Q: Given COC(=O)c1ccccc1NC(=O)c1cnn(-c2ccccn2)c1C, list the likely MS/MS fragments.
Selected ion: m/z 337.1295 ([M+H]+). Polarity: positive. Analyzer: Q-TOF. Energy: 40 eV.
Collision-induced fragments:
ProductMz,relative abundance
78.034,10
119.061,3
131.062,2
145.041,12
186.067,100
Collision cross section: 181.3
